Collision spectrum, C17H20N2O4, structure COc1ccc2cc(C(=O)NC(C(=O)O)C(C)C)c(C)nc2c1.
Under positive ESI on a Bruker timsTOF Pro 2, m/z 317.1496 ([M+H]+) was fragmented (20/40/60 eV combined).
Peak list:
102.0466 [0.02], 115.0545 [0.03], 129.0576 [0.13], 141.0574 [0.06], 145.0652 [0.08], 157.0524 [0.15], 172.0761 [0.77], 200.0709 [0.64], 271.1443 [0.19], 317.1499 [1.00]
